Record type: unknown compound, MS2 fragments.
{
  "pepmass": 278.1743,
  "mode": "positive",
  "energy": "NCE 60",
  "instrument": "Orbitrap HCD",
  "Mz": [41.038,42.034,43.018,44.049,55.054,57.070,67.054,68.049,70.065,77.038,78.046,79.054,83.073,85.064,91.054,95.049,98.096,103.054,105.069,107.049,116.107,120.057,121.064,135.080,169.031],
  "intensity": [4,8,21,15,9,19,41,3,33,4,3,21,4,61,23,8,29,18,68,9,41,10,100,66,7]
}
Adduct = [M+H]+
Formula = C16H23NO3
Smiles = COc1cccc(CCC(=O)N(C)CC2CCCO2)c1
